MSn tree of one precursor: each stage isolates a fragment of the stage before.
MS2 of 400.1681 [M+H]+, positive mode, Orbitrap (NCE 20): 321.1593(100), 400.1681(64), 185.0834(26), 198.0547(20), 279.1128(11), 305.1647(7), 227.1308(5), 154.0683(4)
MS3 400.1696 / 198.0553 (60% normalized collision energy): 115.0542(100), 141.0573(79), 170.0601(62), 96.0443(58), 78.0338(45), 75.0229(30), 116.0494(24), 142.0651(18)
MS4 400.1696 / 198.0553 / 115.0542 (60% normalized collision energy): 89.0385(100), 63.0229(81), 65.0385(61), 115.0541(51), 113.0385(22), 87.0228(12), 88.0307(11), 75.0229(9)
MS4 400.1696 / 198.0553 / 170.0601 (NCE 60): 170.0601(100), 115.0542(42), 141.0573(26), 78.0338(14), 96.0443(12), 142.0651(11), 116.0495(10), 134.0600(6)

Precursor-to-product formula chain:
C21H26N3O3S+, minus C9H18N2OS gives C12H8NO2+, minus CO gives C11H8NO+
1. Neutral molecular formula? C21H25N3O3S
2. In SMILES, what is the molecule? CN=S1(=O)CCCC2(CCCN2C(=O)c2cccc(Oc3ccccn3)c2)C1
